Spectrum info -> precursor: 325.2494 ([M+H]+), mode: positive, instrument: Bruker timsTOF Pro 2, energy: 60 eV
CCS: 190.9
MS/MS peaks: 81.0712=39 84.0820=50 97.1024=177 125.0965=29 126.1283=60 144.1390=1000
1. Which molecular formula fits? C18H32N2O3
2. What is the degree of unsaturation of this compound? 4
3. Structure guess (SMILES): O=C(CC1CCCCC1)NCC(=O)N1CCC(CCCO)CC1
